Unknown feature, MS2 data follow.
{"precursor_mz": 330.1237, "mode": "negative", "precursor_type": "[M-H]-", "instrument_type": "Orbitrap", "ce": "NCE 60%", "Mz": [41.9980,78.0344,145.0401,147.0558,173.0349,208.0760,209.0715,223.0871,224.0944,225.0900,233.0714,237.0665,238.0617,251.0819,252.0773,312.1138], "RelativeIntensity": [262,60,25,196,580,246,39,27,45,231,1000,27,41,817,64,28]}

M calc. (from [M-H]-): 330.1237 + 1.0073 = 331.1310 Da
Within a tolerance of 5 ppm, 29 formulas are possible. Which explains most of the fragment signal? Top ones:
C10H15F2N9O2 -2.1 ppm, 100%
C20H17N3O2 -3.3 ppm, 100%
C11H19FN7O2P -3.7 ppm, 100%
C12H19ClFN7O -4.2 ppm, 100%
Fragment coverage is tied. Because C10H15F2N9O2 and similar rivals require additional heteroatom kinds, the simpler C20H17N3O2 is chosen (-3.3 ppm; RDBE 14).
Fragment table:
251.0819 C15H11N2O2-, loss of C5H5N
233.0714 C15H9N2O-, loss of C5H7NO
208.0760 C14H10NO-, loss of C6H6N2O
173.0349 C9H5N2O2-, loss of C11H11N
41.9980 CNO-, loss of C19H16N2O; cyanate
Substructures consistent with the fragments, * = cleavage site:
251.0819 *C(=O)Nc1ccc(NC(=O)c2ccccc2)c(C)c1
208.0760 *c1ccc(NC(=O)c2ccccc2)c(C)c1
173.0349 *C(=O)Nc1ccc(NC(*)=O)c(C)c1
Structure: Cc1cc(NC(=O)c2ccncc2)ccc1NC(=O)c1ccccc1 (C20H17N3O2).
